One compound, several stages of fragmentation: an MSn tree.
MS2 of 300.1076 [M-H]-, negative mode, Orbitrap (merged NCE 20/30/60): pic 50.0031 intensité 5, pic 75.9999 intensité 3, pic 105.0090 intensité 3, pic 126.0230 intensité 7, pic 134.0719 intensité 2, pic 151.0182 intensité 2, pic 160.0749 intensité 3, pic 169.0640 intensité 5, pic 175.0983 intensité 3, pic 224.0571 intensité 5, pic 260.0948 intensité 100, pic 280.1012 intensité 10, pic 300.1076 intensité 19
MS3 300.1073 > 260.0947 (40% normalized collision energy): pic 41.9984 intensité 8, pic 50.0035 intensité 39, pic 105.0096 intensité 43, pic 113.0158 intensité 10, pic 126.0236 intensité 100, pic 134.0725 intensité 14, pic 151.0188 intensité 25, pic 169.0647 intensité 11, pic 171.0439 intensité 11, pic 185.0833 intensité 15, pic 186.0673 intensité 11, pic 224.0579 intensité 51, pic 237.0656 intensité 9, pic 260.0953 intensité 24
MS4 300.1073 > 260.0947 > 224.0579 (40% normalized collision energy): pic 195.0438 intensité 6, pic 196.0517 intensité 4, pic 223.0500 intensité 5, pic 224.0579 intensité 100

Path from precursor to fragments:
C12H13F3N5O- -(F2H2)-> C12H11FN5O- -(CH5F)-> C11H6N5O-
{"formula": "C12H14F3N5O", "smiles": "Cc1nn(C)c(C)c1-c1cc(C(=O)NCC(F)(F)F)[nH]n1"}
